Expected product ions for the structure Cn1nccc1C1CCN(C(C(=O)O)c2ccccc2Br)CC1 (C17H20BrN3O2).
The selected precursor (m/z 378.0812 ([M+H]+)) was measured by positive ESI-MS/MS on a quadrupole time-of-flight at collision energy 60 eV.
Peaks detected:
> 30 % at m/z 134.037.
5–30 % at m/z 78.047 84.081 106.042 109.077 168.965.
≤ 5 % at m/z 77.040 156.966 166.134.
CCS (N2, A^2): 181.7
